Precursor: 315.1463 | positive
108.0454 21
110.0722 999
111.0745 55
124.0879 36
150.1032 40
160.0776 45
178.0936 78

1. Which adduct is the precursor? [M+H]+
2. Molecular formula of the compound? C16H18N4O3
3. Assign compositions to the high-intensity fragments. 160.0776 C10H10NO+; 150.1032 C8H12N3+; 124.0879 C6H10N3+; 110.0722 C5H8N3+
4. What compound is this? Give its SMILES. c1(NC(=O)C2CCC(=O)N(c3cnn(C)c3)C2)ccccc1O
5. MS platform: Bruker timsTOF Pro 2
6. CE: 40 eV
